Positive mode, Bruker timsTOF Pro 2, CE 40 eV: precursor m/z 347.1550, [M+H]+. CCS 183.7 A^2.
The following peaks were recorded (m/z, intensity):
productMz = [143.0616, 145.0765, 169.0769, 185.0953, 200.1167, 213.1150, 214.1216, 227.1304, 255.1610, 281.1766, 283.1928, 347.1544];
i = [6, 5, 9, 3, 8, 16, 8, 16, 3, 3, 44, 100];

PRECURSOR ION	C17H23N4O2S+
NEUTRAL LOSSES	O2S (sulfur dioxide) to 283.1928
FORMULA	C17H22N4O2S
RDBE	9
SMILES	Cc1nc(Nc2ccccc2)cc(N2CCS(=O)(=O)CC(C)C2)n1
